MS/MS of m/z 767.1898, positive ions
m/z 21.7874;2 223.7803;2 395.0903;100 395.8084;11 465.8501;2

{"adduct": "[2M+Na]+", "formula": "C17H22Cl2N2O3", "precursor_ion": "C34H44Cl4N4NaO6+", "instrument": "Bruker timsTOF Pro 2", "collision_energy": "60 eV", "ccs": "254.6"}
